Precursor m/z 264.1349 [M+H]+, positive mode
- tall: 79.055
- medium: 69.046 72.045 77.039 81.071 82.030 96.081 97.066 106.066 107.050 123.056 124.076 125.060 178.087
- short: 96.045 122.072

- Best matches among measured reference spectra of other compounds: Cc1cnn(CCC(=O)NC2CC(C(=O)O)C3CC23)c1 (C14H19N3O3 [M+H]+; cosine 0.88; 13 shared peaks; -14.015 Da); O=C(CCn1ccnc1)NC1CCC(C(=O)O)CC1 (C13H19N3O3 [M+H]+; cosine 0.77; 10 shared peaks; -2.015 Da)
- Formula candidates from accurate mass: C13H17N3O3 (+2.4 ppm), C11H19F2N3S (+3.2 ppm), C8H17F4N3O2 (+7.3 ppm); 11 CHNOPSFCl formulas within 10 ppm
- Based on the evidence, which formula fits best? C13H17N3O3
- Major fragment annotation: 123.056 C6H7N2O+, 79.055 C6H7+, 77.039 C6H5+
- What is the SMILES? O=C(CCn1cccn1)NC1CC2CC2(C(=O)O)C1
- MS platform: Bruker timsTOF Pro 2
- Which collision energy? 40 eV
- Collision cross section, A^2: 159.7
